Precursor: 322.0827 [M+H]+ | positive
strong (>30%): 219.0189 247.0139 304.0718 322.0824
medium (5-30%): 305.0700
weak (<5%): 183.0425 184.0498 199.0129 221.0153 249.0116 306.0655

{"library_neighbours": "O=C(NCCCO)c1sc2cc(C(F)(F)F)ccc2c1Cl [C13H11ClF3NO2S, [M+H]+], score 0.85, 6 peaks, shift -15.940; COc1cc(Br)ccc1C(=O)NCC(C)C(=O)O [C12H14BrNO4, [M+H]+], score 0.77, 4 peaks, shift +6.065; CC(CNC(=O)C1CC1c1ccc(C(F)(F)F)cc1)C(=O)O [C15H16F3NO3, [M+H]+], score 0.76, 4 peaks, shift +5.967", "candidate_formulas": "C11H17Cl2N5O2 (-1.6 ppm), C14H15ClF3NO2 (+3.4 ppm), C11H13F2N3O6 (-5.7 ppm), C13H7N9O2 (+9.8 ppm); 71 CHNOPSFCl formulas within 10 ppm", "formula": "C14H15ClF3NO2", "fragments": "304.0718 C14H14ClF3NO+; 247.0139 C11H7ClF3O+; 219.0189 C10H7ClF3+", "smiles": "CC(O)CNC(=O)C1(c2cc(C(F)(F)F)ccc2Cl)CC1", "instrument": "Bruker timsTOF Pro 2", "collision_energy": "20 eV"}
